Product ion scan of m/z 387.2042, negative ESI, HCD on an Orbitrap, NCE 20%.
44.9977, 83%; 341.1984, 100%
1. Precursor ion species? [M+HCOO]-
2. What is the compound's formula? C19H26N4O2
3. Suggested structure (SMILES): Cc1cc(CCC(=O)NC2CC(Cn3cccn3)CC2O)cc(C)n1
